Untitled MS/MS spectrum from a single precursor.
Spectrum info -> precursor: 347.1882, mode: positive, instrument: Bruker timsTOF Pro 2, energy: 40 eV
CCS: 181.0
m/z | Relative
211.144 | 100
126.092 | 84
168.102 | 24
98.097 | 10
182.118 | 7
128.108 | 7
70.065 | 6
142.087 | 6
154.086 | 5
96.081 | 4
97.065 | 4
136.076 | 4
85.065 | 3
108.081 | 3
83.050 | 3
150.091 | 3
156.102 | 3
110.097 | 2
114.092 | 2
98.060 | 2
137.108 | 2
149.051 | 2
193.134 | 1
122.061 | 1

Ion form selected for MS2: [M+H]+. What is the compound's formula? C18H23FN4O2. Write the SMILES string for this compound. O=C(NC1CC1)C(O)C1CCN(Cc2nc3c(F)cccc3[nH]2)CC1.
